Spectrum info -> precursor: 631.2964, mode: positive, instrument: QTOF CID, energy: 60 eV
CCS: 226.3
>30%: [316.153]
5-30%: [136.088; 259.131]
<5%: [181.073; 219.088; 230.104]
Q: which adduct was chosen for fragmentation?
[2M+H]+
Determine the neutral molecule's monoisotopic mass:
315.1444
What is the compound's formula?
C14H17N7O2
Substructures:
nitrile; pyrimidine
Q: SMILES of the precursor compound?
Cc1nnc2n1CC(Nc1c(C#N)c(=O)n(C)c(=O)n1C)CC2
